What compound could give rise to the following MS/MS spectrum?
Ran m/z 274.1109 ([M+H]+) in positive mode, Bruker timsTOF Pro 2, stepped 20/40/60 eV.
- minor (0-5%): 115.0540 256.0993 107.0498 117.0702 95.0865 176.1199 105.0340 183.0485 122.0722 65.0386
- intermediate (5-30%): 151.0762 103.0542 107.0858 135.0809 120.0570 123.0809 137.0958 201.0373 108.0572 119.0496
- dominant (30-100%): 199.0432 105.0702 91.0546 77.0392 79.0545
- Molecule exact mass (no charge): 273.1035
- Key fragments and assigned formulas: 199.0432 C9H11O3S+, 105.0702 C8H9+, 103.0542 C8H7+, 91.0546 C7H7+, 77.0392 C6H5+
- Which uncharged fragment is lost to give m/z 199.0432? C3H9NO
- Elemental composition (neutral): C12H19NO4S
- Which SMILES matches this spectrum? COc1cc(C)c(C)cc1S(=O)(=O)NCC(C)O
